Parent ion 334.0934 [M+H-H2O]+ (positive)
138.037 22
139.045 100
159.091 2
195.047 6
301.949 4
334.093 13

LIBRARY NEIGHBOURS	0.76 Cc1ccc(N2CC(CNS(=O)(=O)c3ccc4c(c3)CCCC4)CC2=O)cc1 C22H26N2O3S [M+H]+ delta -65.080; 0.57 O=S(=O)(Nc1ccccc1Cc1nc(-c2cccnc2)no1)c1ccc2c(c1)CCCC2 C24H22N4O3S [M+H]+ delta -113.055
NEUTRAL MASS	351.0963
FORMULA	C17H21NO3S2
SMILES	CC(O)(CNS(=O)(=O)c1ccc2c(c1)CCCC2)c1cccs1
INSTRUMENT	Orbitrap ID-X
COLLISION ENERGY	NCE 15
